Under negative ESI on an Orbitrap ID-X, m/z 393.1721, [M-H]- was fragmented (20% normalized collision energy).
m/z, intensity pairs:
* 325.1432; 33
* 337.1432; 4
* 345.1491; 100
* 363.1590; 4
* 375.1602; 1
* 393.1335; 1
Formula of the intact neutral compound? C21H27FO6
Key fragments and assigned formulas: 345.1491 C20H22FO4-; 337.1432 C21H21O4-; 325.1432 C20H21O4-
Which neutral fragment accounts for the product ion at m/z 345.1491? CH4O2
Class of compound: Lipids and lipid-like molecules > Steroids and steroid derivatives > Hydroxysteroids
Assigned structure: C1C(O)C2(F)C(CCC3=CC(=O)C=CC32C)C2CC(O)C(O)(C(=O)CO)C12C
Exam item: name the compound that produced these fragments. triamcinolone
